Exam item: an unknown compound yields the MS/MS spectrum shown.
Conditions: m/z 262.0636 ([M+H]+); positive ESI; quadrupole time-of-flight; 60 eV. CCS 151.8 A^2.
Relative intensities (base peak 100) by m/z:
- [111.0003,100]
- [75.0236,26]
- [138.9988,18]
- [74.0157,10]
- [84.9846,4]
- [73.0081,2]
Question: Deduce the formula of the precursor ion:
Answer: C14H13ClNO2+
Question: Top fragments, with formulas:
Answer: 111.0003 C6H4Cl+; 75.0236 C6H3+; 74.0157 C6H2+
Question: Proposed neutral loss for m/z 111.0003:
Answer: C8H9NO2
Question: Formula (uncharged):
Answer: C14H12ClNO2
Question: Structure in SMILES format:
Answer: COc1ccccc1NC(=O)c1ccccc1Cl
